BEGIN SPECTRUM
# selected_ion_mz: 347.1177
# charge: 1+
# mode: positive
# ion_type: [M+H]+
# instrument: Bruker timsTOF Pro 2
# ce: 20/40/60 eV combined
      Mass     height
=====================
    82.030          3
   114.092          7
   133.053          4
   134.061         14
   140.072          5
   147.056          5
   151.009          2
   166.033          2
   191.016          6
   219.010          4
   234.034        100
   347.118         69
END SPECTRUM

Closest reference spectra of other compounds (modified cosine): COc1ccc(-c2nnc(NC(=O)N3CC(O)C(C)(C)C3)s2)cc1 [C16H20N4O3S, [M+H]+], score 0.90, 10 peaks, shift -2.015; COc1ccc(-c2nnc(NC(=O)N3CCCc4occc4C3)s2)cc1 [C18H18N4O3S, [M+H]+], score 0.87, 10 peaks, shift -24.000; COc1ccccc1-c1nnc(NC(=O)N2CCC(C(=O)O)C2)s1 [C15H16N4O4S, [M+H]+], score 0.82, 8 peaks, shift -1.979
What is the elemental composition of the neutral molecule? C16H18N4O3S
Functional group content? methoxy, urea, benzene ring, morpholine
Annotation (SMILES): COc1ccc(-c2nnc(NC(=O)N3CC4CCC(C3)O4)s2)cc1
Which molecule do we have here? N-[5-(4-methoxyphenyl)-1,3,4-thiadiazol-2-yl]-8-oxa-3-azabicyclo[3.2.1]octane-3-carboxamide
